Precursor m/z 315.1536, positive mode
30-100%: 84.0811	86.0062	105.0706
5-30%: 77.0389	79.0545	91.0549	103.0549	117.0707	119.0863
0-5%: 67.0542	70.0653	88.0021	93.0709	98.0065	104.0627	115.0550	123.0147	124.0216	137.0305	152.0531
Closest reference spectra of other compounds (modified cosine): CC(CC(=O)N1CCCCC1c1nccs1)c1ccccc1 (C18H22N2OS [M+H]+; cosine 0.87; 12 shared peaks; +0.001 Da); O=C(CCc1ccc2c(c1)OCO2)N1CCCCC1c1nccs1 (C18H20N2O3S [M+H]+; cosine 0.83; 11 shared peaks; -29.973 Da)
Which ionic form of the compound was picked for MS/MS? [M+H]+
MONOISOTOPIC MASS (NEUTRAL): 314.1453
What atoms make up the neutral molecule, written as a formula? C18H22N2OS
Determine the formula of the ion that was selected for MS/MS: C18H23N2OS+
Main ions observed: 119.0863 C9H11+; 105.0706 C8H9+; 91.0549 C7H7+; 86.0062 C3H4NS+; 84.0811 C5H10N+
Structure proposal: Cc1cccc(CCC(=O)N2CCCCC2c2nccs2)c1
Instrument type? Bruker timsTOF Pro 2
Energy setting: 60 eV
Collision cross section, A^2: 167.9
